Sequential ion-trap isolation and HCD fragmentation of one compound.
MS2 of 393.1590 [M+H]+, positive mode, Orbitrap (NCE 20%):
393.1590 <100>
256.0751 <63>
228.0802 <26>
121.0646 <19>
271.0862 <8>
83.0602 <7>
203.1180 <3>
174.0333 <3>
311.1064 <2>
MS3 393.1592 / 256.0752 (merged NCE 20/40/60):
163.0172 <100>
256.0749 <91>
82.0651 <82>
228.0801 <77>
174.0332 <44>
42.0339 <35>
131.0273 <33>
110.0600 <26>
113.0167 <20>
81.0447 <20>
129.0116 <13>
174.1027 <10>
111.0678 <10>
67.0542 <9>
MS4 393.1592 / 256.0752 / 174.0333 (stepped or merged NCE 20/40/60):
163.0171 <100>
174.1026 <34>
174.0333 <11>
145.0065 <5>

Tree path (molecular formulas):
C18H25N4O4S+, minus C8H11NO gives C10H14N3O3S+, minus C5H6O gives C5H8N3O2S+
1. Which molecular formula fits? C18H24N4O4S
2. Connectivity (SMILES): COc1cccc(CNC(=O)C2CCN(S(=O)(=O)c3cn(C)cn3)CC2)c1
3. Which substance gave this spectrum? N-[(3-METHOXYPHENYL)METHYL]-1-[(1-METHYL-1H-IMIDAZOL-4-YL)SULFONYL]PIPERIDINE-4-CARBOXAMIDE
